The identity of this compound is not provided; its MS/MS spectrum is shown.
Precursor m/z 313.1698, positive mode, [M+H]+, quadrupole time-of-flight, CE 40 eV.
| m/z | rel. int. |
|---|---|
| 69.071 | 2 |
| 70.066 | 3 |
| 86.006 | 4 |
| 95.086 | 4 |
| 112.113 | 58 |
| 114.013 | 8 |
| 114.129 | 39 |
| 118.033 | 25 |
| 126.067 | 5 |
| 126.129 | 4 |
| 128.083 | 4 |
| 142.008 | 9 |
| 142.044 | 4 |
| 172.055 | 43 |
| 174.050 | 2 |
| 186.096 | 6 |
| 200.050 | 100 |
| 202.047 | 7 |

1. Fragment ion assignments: 200.050 C7H10N3O2S+, 186.096 C9H16NOS+, 172.055 C6H10N3OS+, 142.008 C4H4N3OS+, 118.033 C4H8NOS+, 114.129 C7H16N+, 114.013 C3H4N3S+, 112.113 C7H14N+
2. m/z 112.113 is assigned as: C7H14N+
3. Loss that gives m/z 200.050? C7H15N
4. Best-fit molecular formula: C14H24N4O2S
5. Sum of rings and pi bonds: 5
6. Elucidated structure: COCCn1cnnc1SCC(=O)N1C(C)CCCC1C
